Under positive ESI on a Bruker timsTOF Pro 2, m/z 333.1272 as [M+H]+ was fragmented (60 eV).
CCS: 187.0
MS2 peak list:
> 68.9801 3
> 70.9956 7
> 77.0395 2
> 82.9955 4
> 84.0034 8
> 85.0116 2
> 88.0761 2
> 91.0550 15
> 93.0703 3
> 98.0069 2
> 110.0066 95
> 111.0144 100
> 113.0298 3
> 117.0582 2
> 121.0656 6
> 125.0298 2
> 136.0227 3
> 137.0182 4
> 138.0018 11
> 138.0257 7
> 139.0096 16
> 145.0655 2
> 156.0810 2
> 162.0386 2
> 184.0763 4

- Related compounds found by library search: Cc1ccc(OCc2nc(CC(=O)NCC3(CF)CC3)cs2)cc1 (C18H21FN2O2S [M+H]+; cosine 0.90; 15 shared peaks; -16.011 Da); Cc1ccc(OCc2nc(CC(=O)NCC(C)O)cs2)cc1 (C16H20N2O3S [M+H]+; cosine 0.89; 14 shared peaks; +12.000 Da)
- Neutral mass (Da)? 332.1195
- Formula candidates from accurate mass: C17H20N2O3S (+1.4 ppm), C11H21N6O2PS (+4.5 ppm), C12H24ClF2N2O2P (-9.9 ppm); 72 CHNOPSFCl formulas within 10 ppm
- Provide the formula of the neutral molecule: C17H20N2O3S
- What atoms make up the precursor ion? C17H21N2O3S+
- Main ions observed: 139.0096 C6H5NOS+; 138.0257 C6H6N2S+; 138.0018 C6H4NOS+; 121.0656 C8H9O+; 111.0144 C5H5NS+; 110.0066 C5H4NS+; 91.0550 C7H7+; 82.9955 C4H3S+
- Assign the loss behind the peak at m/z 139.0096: C11H16NO2
- Canonical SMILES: Cc1ccc(OCc2nc(CC(=O)NC3CC(O)C3)cs2)cc1
